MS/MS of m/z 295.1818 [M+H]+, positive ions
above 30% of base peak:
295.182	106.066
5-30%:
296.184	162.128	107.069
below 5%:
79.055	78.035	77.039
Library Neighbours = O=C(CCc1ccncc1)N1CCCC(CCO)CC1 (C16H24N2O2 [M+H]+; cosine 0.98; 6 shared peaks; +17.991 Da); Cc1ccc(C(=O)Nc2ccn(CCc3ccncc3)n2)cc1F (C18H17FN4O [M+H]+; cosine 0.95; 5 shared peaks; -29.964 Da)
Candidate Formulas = C18H27ClO (-1.8 ppm), C19H22N2O (+4.5 ppm), C14H28FO3P (-5.1 ppm), C16H26N2OS (-7.0 ppm), C14H22F4N2 (+8.9 ppm); 14 CHNOPSFCl formulas within 10 ppm
Formula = C19H22N2O
Fragments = 162.128 C11H16N+; 106.066 C7H8N+; 77.039 C6H5+
Smiles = O=C(CCc1ccncc1)N1CCC(Cc2ccccc2)C1
Instrument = Bruker timsTOF Pro 2
Collision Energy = stepped 20/40/60 eV
